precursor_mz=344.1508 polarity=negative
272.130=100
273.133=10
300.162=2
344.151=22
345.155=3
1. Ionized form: [M-H]-
2. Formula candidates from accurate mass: C19H23NO5 (+1.3 ppm), C20H19N5O (-2.6 ppm), C12H28NO8P (+8.2 ppm), C15H19N7O3 (+9.1 ppm); 50 CHNOPSFCl formulas within 10 ppm
3. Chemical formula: C19H23NO5
4. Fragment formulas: 272.130 C16H18NO3-
5. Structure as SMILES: Cc1ccc(C2COCCN2Cc2ccc(OC(C)C(=O)O)cc2)o1
6. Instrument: Bruker timsTOF Pro 2
7. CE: 20 eV
8. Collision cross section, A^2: 184.5
